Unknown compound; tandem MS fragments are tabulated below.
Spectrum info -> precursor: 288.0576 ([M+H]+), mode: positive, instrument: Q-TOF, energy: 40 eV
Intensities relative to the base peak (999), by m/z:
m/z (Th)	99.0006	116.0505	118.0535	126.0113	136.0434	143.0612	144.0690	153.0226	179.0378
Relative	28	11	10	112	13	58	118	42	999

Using [M+H]+, the arithmetic 288.0576 - 1.0073 gives 287.0503 Da for M.
Formula: C11H14ClN3O2S, +2.8 ppm, RDBE 6 (one of 45 candidates at 10 ppm).
Fragment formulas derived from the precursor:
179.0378 C9H8ClN2+, loss of C2H7NO2S
153.0226 C7H6ClN2+, loss of C4H9NO2S
144.0690 C9H8N2+, loss of C2H7ClNO2S
143.0612 C9H7N2+, loss of C2H8ClNO2S
Identified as CC(c1nc2cc(Cl)ccc2[nH]1)N(C)S(C)(=O)=O (molecular formula C11H14ClN3O2S).
